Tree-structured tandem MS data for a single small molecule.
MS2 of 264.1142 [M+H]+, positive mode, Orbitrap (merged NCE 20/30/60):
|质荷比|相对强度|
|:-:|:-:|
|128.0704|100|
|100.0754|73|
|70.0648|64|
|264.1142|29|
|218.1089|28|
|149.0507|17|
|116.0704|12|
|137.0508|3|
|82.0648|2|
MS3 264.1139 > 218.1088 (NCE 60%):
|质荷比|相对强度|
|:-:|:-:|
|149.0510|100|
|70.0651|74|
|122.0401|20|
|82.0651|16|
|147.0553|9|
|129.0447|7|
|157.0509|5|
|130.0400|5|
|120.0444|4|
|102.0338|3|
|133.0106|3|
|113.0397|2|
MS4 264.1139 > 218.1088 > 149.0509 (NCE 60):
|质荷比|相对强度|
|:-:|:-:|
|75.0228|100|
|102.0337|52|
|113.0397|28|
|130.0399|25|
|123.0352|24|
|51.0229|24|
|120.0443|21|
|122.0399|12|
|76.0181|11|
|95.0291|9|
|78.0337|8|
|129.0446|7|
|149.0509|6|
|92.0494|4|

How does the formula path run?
C13H15FN3O2+ -(CH2O2)-> C12H13FN3+ -(C4H7N)-> C8H6FN2+
{"formula": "C13H14FN3O2", "smiles": "O=C(O)C1CCCN1Cc1nc2c(F)cccc2[nH]1"}
